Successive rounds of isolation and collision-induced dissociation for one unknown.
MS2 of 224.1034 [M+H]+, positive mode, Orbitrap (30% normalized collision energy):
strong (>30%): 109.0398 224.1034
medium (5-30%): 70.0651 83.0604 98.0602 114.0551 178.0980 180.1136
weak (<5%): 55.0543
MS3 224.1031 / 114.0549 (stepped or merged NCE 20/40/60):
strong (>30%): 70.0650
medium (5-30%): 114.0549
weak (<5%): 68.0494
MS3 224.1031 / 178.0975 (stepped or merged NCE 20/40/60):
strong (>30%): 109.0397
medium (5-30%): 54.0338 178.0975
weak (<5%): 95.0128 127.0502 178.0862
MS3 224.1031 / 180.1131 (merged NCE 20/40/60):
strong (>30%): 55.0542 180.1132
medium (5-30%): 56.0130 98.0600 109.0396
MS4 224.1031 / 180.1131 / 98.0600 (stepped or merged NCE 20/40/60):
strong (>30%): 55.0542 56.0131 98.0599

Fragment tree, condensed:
C10H14N3O3+, minus C5H6N2O gives C5H8NO2+
C10H14N3O3+, minus CH2O2 gives C9H12N3O+
C10H14N3O3+, minus CO2 gives C9H14N3O+, minus C4H6N2 gives C5H8NO+
Question: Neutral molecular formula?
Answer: C10H13N3O3
Question: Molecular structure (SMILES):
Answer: Cn1nccc1C(=O)N1CCCC1C(=O)O
